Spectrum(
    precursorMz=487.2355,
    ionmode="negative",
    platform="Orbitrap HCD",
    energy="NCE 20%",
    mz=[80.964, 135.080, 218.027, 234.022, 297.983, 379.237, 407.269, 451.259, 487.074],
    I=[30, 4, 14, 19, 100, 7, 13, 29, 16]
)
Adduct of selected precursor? [M+Cl]-. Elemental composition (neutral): C27H36N2O4. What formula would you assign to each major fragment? 451.259 C27H35N2O4-, 407.269 C26H35N2O2-. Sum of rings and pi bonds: 11.
